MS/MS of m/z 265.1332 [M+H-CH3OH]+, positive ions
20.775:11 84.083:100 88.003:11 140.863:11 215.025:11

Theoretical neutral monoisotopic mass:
296.1536
Write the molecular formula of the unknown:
C15H21FN2O3
What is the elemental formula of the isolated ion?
C14H18FN2O2+
Product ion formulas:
84.083 C5H10N+
Rings/DBs:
6
Inferred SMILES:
O=C(NCC(OC)c1ccc(F)cc1)N1CCCC1CO
Which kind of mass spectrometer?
Bruker timsTOF Pro 2
Collision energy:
40 eV
CCS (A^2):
167.8
